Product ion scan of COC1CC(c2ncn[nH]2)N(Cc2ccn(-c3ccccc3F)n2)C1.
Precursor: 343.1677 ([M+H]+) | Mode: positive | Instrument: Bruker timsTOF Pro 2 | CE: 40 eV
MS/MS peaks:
135.0483 6
135.0666 2 C6H7N4+
148.0562 5
175.0672 100 C10H8FN2+
274.1354 2 C15H17FN3O+
